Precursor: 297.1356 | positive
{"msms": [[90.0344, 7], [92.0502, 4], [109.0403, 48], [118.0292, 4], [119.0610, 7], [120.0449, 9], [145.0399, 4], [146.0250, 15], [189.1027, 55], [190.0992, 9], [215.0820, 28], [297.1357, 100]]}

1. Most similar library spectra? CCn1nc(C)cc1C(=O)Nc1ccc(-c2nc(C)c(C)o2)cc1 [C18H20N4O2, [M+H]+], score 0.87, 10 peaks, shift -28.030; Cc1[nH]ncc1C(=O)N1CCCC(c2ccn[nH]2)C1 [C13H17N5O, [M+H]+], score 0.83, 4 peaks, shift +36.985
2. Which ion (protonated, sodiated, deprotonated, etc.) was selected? [M+H]+
3. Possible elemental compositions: C8H18ClFN8O (+2.4 ppm), C16H16N4O2 (+3.4 ppm), C11H16F4N4O (+7.8 ppm); 29 CHNOPSFCl formulas within 10 ppm
4. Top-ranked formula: C16H16N4O2
5. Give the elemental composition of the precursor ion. C16H17N4O2+
6. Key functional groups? amide, benzene ring, pyrazole
7. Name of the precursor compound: N-[4-(4,5-dimethyl-1,3-oxazol-2-yl)phenyl]-3-methyl-1H-pyrazole-5-carboxamide
8. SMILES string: Cc1cc(C(=O)Nc2ccc(-c3nc(C)c(C)o3)cc2)[nH]n1
9. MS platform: Bruker timsTOF Pro 2
10. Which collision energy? 20/40/60 eV combined
